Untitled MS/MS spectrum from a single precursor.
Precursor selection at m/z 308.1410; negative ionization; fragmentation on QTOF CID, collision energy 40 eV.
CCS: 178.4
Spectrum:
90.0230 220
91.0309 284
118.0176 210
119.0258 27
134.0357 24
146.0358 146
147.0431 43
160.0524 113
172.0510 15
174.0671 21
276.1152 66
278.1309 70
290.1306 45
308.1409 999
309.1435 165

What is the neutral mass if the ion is [M-H]-? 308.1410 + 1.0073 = 309.1483 Da.
Neutral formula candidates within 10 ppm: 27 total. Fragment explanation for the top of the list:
C18H19N3O2 +1.8 ppm, 83%
C15H20FN3O3 -1.9 ppm, 80%
C11H16FN9O +6.8 ppm, 79%
Looks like C18H19N3O2 is the answer: fragments fit, +1.8 ppm, RDBE 11.
Candidate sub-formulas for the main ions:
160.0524 C8H6N3O-, loss of C10H12O
146.0358 C7H4N3O-, loss of C11H14O
118.0176 C6H2N2O-, loss of C12H16NO
91.0309 C5H3N2-, loss of C13H15NO2
90.0230 C5H2N2-, loss of C13H16NO2
Substructure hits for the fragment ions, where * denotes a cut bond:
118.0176 *C(=O)c1c[nH]c(C#N)c1
91.0309 *c1c[nH]c(C#N)c1
90.0230 *c1c[nH]c(C#N)c1
Formula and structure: C18H19N3O2; N#Cc1cc(C(=O)N2CCC(c3ccccc3)C(CO)C2)c[nH]1
